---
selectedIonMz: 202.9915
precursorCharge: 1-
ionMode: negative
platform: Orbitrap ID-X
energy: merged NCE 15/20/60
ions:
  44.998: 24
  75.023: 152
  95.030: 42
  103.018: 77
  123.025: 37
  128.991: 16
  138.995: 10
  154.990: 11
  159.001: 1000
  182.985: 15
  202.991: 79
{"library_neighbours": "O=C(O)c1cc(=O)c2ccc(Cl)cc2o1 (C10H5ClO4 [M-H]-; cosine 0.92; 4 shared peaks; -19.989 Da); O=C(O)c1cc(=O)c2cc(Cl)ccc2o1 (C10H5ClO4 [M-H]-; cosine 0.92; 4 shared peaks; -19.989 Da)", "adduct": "[M-H]-", "formula": "C8H6ClFO3", "neutral_losses": "CO2 (carbon dioxide) to 159.001", "smiles": "O=C(O)C(O)c1ccc(Cl)cc1F"}
